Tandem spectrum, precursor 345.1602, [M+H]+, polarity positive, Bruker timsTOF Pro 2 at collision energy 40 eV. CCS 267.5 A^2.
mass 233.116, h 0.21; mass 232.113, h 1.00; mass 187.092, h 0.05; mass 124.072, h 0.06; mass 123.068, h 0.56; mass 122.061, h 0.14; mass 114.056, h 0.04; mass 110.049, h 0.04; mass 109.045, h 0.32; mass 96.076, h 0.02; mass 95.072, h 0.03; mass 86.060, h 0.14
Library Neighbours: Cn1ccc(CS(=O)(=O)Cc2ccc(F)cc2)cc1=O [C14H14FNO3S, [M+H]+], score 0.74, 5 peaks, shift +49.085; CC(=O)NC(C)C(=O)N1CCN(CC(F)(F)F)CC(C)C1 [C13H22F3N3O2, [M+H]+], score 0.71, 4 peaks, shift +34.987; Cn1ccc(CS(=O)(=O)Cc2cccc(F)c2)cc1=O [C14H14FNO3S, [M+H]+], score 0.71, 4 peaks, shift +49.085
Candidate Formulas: C14H21F5N2O2 (+1.8 ppm), C19H21FN2O3 (-2.0 ppm), C14H25ClN6S (-6.0 ppm); 62 CHNOPSFCl formulas within 10 ppm
Formula: C19H21FN2O3
Fragments: 232.113 C14H15FNO+, 109.045 C7H6F+, 86.060 C4H8NO+
Diagnostic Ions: 109.045 = fluorobenzyl
Smiles: N(C(=O)CNC(=O)CC)c1ccc(OCc2cccc(F)c2)cc1C
